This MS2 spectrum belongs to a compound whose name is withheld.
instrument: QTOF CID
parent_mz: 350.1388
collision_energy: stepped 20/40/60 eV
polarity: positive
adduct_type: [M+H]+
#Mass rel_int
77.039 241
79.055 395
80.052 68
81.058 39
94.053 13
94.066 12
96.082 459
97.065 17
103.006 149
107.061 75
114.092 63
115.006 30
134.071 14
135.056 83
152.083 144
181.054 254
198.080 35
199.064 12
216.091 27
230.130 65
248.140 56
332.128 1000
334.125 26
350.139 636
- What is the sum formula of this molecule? C16H20ClN5O2
- Substructure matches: amide; alcohol; pyrazole; pyrimidine; aryl chloride
- Assigned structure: O=C(CCc1cncnc1)NC1CC(Cn2cc(Cl)cn2)CC1O
